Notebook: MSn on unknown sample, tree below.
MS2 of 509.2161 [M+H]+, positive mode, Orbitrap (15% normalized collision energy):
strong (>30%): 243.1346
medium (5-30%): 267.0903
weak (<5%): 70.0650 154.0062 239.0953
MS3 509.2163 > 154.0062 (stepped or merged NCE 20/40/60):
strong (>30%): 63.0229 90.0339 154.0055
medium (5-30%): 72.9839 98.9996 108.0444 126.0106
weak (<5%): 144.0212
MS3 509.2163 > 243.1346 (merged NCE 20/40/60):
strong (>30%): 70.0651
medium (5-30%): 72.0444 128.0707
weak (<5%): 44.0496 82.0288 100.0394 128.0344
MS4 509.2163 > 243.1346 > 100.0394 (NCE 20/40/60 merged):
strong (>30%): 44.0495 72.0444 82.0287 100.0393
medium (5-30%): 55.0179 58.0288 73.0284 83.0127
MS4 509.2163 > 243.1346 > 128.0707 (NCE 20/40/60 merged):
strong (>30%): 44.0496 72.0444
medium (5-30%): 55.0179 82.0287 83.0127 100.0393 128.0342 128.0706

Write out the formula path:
C24H34ClN4O6+ -(C17H29N3O5)-> C7H5ClNO+
C24H34ClN4O6+ -(C13H15ClN2O2)-> C11H19N2O4+ -(C7H13NO2)-> C4H6NO2+
C24H34ClN4O6+ -(C13H15ClN2O2)-> C11H19N2O4+ -(C5H9NO2)-> C6H10NO2+
1. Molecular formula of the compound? C24H33ClN4O6
2. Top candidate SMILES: CC(C)(C)C(NC(=O)c1ccc(N)c(Cl)c1)C(=O)N1CCCC1C(=O)NC1CC(=O)OC1OCC
3. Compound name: Belnacasan
